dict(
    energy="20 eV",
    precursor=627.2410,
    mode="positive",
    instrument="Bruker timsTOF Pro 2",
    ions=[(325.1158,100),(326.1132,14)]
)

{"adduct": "[2M+Na]+", "formula": "C16H18N2O4", "smiles": "O=C(CCc1ncc(-c2ccccc2)o1)N1CC(O)(CO)C1"}
